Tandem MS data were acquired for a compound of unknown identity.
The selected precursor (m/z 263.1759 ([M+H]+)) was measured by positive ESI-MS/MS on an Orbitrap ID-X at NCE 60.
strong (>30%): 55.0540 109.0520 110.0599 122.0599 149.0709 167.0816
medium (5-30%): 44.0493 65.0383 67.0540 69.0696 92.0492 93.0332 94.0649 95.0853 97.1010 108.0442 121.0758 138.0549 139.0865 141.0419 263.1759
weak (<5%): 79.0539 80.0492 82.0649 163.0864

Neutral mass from [M+H]+: 263.1759 - 1.0073 = 262.1686 Da.
4 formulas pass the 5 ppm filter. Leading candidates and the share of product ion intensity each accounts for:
C8H22N8S -0.7 ppm, 41%
C15H22N2O2 +1.9 ppm, 98%
C12H23FN2O3 -2.5 ppm, 26%
C13H27O3P -4.4 ppm, 24%
m/z 110.0599 is explained by C15H22N2O2 as C6H8NO+; no subformula of C8H22N8S matches it.
Most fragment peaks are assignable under C15H22N2O2, so it is kept (+1.9 ppm, RDBE 6).
Can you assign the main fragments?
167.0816 C8H11N2O2+, loss of C7H12
149.0709 C8H9N2O+, loss of C7H14O
110.0599 C6H8NO+, loss of C9H15NO
109.0520 C6H7NO+, loss of C9H16NO
94.0649 C6H8N+, loss of C9H15NO2
92.0492 C6H6N+, loss of C9H17NO2
55.0540 C4H7+, loss of C11H16N2O2
The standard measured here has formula C15H22N2O2 and structure Cc1cc(C(=O)N(C)CC2CCCCC2)cc(=O)[nH]1.
